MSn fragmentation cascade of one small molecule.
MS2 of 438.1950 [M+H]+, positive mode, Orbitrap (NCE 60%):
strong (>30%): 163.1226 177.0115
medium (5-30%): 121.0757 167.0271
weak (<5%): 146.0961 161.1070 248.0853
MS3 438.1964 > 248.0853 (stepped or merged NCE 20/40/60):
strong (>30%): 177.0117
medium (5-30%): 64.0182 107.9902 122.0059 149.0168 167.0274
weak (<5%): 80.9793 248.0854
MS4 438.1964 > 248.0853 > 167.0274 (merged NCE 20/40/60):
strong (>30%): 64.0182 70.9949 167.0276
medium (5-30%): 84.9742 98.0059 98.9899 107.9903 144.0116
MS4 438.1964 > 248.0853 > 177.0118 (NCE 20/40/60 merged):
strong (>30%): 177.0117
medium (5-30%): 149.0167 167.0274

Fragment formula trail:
C23H28N5O2S+ -(C11H14N2O)-> C12H14N3OS+ -(C4H9N)-> C8H5N2OS+
- What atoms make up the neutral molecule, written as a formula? C23H27N5O2S
- Translate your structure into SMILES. CCCC(NC(=O)c1cnc2snc(C)c2c1)C(=O)Nc1cccc(N2CCCC2)c1
